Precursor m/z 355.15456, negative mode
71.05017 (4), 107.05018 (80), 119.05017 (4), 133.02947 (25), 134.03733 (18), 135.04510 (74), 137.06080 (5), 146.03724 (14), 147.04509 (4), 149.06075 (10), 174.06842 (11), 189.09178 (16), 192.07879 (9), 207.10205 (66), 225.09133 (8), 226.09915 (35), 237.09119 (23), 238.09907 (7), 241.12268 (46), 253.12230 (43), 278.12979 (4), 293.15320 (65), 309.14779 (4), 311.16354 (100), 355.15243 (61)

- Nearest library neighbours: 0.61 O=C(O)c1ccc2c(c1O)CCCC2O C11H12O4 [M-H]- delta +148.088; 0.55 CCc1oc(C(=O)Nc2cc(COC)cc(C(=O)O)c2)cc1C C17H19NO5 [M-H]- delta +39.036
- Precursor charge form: [M-H]-
- Formula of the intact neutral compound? C21H24O5
- Which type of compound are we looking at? Stilbenes
- Annotation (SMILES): COc1cc(CCc2ccccc2)c(C(=O)O)c2c1CC(C(C)(C)O)O2
- Instrument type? Orbitrap ID-X, MSn scans merged into one pseudo-MS2
- CE: stepped or merged NCE 20/30/40/60
